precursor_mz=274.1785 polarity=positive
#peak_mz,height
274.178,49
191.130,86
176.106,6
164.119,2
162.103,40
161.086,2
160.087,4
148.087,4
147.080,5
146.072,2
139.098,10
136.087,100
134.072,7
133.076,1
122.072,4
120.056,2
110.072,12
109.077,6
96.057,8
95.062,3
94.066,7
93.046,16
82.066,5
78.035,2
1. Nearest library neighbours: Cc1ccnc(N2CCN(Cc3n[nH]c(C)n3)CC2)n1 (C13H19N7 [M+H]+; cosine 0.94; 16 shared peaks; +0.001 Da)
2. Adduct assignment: [M+H]+
3. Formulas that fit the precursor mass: C10H20FN7O (-0.4 ppm), C12H24ClN5 (-2.9 ppm), C13H19N7 (+3.8 ppm), C10H23N7S (-8.6 ppm); 9 CHNOPSFCl formulas within 10 ppm
4. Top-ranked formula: C13H19N7
5. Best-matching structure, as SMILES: n1[nH]c(C)nc1CN1CCN(c2ncc(C)cn2)CC1
6. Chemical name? 5-methyl-2-{4-[(5-methyl-1H-1,2,4-triazol-3-yl)methyl]piperazin-1-yl}pyrimidine
7. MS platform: Bruker timsTOF Pro 2
8. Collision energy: 20/40/60 eV combined
9. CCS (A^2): 168.4
